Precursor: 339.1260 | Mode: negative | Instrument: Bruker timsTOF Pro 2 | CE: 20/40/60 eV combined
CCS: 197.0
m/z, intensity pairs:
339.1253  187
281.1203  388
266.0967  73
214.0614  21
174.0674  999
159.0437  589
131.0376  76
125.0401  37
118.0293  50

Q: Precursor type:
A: [M-H]-
Q: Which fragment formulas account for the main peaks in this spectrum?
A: 281.1203 C16H14FN4-; 174.0674 C9H8N3O-; 118.0293 C7H4NO-
Q: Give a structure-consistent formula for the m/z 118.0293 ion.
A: C7H4NO-
Q: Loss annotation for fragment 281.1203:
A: C2H2O2
Q: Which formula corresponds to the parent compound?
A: C18H17FN4O2
Q: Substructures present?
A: amide; benzene ring; aryl fluoride
Q: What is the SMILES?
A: c1nc(-c2ccc(OCC(=O)Nc3ccc(C)c(F)c3)cc2)n(C)n1
